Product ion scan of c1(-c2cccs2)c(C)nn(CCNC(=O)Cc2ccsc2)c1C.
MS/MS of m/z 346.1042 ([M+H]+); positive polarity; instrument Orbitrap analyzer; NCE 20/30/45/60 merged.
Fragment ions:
Intense (above 30% of base peak): [168.0476 [C8H10NOS+]; 97.0102 [C5H5S+]; 346.1033 [C17H20N3OS2+]]
Moderate (5-30%): [44.0493 [C2H6N+]; 179.0636 [C9H11N2S+]]
Faint (below 5%): [124.0211 [C6H6NS+]; 222.1060 [C11H16N3S+]; 205.0794 [C11H13N2S+]]
